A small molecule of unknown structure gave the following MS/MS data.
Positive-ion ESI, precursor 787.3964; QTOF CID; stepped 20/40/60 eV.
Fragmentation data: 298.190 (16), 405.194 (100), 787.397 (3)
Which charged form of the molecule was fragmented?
[2M+Na]+
Determine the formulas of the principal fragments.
298.190 C16H25N3NaO+
Chemical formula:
C18H30N4O3S
Note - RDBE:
6
Which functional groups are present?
amide, sulfonamide, pyrazole
2D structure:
CN(C(=O)C1c2cnn(C)c2CCN1S(C)(=O)=O)C1CCC(C)(C)CC1
